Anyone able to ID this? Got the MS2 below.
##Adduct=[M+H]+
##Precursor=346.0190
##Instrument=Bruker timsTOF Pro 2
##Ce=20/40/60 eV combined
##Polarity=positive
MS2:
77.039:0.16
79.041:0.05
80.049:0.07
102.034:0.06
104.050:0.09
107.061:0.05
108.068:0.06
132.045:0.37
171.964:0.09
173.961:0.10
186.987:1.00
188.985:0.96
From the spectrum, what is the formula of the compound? C15H12BrN3O2. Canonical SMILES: CN(C(=O)Cc1noc2ccccc12)c1ncccc1Br.
